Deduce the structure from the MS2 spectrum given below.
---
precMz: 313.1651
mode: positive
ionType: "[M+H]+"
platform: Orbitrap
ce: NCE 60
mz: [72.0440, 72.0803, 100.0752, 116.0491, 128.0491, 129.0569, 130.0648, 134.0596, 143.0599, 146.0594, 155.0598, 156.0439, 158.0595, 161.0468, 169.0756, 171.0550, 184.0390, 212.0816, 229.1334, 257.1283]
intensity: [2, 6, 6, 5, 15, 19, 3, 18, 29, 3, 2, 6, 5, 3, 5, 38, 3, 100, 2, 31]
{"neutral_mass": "312.1586", "precursor_ion": "C17H21N4O2+", "fragments": "212.0816 C12H10N3O+, 129.0569 C9H7N+, 128.0491 C9H6N+", "formula": "C17H20N4O2", "rdbe": "10", "groups": "amide; benzene ring; indole", "smiles": "CCN(CC)C(=O)Cn1ccc2ccc(-c3nnc(C)o3)cc21"}
